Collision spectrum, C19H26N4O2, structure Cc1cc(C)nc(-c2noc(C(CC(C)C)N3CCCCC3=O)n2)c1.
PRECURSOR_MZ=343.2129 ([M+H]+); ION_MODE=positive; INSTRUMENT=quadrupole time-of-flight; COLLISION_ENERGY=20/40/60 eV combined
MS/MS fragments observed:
343.214   1000 C19H27N4O2+ / 168.139   570 C10H18NO+ / 112.077   325 C6H10NO+ / 84.082   217 C5H10N+ / 98.097   94 C6H12N+ / 100.077   91 C5H10NO+ / 126.092   71 C7H12NO+
